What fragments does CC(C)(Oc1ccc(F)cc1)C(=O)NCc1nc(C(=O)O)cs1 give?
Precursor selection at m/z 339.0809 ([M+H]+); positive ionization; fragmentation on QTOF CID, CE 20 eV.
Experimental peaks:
-----
(209.0383, 100) C9H9N2O2S+
(227.0490, 98) C9H11N2O3S+
(141.0121, 41) C5H5N2OS+
(153.0715, 34) C9H10FO+
(141.9973, 32)
(199.0541, 13) C8H11N2O2S+
(339.0812, 13) C15H16FN2O4S+
(171.0227, 12)
(159.0225, 8) C5H7N2O2S+
(321.0711, 4) C15H14FN2O3S+
(69.0343, 3) C4H5O+
(181.0436, 3)
-----
Ion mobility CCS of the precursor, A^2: 179.6
